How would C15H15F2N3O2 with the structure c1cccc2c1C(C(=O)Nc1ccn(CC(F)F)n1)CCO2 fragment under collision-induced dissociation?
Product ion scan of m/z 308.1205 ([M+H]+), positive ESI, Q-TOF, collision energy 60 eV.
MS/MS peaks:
77.0389:263 [C6H5+] 79.0546:242 [C6H7+] 81.0449:48 [C4H5N2+] 83.0480:35 91.0551:34 103.0552:241 105.0707:1000 111.0361:22 115.0552:40 128.0627:70 131.0499:23 133.0654:201 148.0694:51 [C5H8F2N3+]
Collision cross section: 169.1
